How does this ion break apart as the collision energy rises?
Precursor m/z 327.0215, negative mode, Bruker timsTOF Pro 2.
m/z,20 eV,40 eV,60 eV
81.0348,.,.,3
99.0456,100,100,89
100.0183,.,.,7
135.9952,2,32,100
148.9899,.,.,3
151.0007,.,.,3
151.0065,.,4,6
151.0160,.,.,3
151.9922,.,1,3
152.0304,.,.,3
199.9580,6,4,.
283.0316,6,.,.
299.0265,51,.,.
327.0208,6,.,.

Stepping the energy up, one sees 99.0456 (C5H7O2-) lose its lead to 135.9952 (C7H3ClN-).
Q: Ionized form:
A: [M-H]-
Q: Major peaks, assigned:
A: 299.0265 C12H12ClN2O3S-, 135.9952 C7H3ClN-, 99.0456 C5H7O2-
Q: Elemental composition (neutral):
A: C13H13ClN2O4S
Q: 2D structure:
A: C(=O)(O)C1N(S(=O)(=O)c2ccc(Cl)cc2C#N)CC1(C)C
Q: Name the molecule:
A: 1-(4-chloro-2-cyanobenzenesulfonyl)-3,3-dimethylazetidine-2-carboxylic acid
